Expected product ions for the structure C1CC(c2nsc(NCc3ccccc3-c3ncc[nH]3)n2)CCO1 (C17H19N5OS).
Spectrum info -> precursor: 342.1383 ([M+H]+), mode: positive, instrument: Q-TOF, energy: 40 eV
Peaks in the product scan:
m/z (Th)	Height
116.050	4
130.066	3
156.068	9
157.077	100
172.087	8
Collision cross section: 179.1
